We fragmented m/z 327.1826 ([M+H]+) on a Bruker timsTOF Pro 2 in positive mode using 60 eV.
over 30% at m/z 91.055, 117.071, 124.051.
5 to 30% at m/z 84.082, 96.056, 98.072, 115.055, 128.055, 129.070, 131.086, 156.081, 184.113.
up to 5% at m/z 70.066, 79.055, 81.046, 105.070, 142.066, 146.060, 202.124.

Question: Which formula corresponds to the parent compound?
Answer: C18H22N4O2
Question: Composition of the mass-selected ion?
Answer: C18H23N4O2+
Question: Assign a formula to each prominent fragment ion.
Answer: 124.051 C5H6N3O+; 117.071 C9H9+; 91.055 C7H7+
Question: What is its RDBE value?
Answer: 10
Question: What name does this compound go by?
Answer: 2-(2-benzylpiperidin-1-yl)-N-(1-methyl-1H-pyrazol-3-yl)-2-oxoacetamide
Question: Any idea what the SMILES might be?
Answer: Cn1ccc(NC(=O)C(=O)N2CCCCC2Cc2ccccc2)n1
